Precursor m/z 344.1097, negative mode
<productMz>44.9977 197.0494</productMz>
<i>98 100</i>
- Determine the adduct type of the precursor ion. [M+Cl]-
- What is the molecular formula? C16H23NO3S
- Inferred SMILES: O=C(CSC1CCCC1)NCC1(O)CCCc2occc21
- Instrument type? Orbitrap ID-X
- Energy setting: 20% (normalized)
